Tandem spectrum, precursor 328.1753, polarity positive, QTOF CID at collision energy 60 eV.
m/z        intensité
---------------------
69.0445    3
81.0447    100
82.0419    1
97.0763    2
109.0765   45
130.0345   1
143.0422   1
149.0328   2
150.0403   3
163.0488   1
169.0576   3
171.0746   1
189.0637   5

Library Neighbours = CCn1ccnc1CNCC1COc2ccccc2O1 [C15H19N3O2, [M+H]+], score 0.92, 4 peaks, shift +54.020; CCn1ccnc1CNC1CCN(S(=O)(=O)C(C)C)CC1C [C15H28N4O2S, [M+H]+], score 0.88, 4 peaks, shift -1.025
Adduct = [M+H]+
Candidate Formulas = C16H25NO6 (-0.5 ppm), C12H21F4N5O (-0.6 ppm), C14H25ClF3N3 (-2.7 ppm), C15H20F3N5 (+2.9 ppm), C14H30FNO2S2 (-6.7 ppm); 27 CHNOPSFCl formulas within 10 ppm
Formula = C15H20F3N5
Groups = secondary amine, imidazole, pyrazole, trifluoromethyl
Smiles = CCn1nccc1CNCC1CCc2nc(C(F)(F)F)cn2C1
